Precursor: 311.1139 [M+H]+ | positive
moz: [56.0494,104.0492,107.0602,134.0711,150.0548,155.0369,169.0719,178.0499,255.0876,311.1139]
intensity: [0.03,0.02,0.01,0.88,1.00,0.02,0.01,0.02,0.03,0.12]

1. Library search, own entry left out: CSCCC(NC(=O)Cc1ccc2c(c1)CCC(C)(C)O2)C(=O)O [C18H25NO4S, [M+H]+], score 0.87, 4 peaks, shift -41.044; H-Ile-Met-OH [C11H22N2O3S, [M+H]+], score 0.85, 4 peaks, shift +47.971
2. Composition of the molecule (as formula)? C16H14N4O3
3. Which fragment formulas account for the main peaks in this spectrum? 150.0548 C8H8NO2+; 134.0711 C7H8N3+
4. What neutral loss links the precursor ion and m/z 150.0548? C8H7N3O
5. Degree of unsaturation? 12
6. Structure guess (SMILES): c12ccc(C(=O)Nc3ccc4c(c3)OCCO4)nn1cc(C)n2
7. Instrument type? Orbitrap ID-X
8. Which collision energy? 45% (normalized)
